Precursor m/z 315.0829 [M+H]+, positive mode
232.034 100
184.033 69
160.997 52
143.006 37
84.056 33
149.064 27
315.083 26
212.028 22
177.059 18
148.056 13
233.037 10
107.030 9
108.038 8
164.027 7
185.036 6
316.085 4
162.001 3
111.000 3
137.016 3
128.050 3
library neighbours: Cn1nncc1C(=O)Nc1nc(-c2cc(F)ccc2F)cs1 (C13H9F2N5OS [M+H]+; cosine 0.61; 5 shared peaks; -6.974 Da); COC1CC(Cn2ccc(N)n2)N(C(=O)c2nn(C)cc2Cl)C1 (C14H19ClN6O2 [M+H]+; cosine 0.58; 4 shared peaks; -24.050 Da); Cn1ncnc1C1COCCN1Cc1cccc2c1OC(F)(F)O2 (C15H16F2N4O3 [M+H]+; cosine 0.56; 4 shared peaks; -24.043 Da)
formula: C13H13ClF2N4O
fragments: 232.034 C10H9ClF2NO+, 212.028 C10H8ClFNO+, 160.997 C7H4ClF2+, 107.030 C4H5F2O+, 84.056 C3H6N3+
smiles: Cc1nncn1CCNC(=O)C(F)(F)c1cccc(Cl)c1
instrument: Bruker timsTOF Pro 2
collision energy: 20/40/60 eV combined
ccs: 165.2
